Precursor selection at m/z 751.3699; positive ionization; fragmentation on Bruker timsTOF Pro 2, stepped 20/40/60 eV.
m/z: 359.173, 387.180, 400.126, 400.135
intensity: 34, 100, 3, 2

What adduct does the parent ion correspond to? [2M+Na]+
Enter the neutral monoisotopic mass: 364.1899
Give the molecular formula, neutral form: C21H24N4O2
